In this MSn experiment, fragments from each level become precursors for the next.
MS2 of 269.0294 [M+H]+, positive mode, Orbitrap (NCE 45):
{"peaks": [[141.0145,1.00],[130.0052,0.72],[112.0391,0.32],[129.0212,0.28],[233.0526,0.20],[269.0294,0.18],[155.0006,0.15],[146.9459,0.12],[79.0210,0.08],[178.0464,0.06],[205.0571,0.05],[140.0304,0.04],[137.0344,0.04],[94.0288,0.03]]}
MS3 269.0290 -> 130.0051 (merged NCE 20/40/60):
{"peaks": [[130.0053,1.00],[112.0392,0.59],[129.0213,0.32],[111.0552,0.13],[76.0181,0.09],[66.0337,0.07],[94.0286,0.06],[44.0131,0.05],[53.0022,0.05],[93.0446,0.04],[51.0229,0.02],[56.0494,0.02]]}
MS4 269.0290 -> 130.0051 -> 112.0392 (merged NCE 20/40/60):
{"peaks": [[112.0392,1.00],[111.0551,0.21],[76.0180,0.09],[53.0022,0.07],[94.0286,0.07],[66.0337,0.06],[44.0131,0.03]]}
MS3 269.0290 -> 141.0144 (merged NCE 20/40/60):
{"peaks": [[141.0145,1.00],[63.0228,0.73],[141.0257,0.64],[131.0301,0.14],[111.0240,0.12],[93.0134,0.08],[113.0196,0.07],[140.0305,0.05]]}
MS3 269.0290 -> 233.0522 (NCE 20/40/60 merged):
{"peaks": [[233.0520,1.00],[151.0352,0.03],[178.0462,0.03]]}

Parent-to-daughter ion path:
C12H8ClF2N2O+ -(C5H5ClN2)-> C7H3F2O+
C12H8ClF2N2O+ -(ClH)-> C12H7F2N2O+
Neutral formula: C12H7ClF2N2O. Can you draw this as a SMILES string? O=C(Nc1ccc(Cl)nc1)c1ccc(F)c(F)c1.
